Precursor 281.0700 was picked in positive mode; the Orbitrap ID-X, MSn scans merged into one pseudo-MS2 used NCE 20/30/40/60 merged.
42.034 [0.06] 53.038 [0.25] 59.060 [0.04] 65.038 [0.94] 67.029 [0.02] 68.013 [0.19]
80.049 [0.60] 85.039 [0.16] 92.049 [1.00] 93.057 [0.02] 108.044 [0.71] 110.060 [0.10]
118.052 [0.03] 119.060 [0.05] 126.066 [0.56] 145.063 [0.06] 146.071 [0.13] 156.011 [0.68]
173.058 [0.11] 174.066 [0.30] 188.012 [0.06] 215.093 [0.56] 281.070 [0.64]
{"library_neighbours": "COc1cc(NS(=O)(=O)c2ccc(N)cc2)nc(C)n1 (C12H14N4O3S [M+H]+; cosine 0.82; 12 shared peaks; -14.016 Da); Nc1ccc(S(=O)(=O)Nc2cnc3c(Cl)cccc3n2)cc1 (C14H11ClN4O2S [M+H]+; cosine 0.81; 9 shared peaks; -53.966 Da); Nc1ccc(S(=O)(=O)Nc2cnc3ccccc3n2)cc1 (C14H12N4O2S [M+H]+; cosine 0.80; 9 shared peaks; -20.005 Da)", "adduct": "[M+H]+", "neutral_mass": "280.0630", "formula": "C11H12N4O3S", "precursor_ion": "C11H13N4O3S+", "class": "Benzene and substituted derivatives / Benzenesulfonamides", "smiles": "COc1cc(NS(=O)(=O)c2ccc(N)cc2)ncn1", "name": "sulfamonomethoxine"}
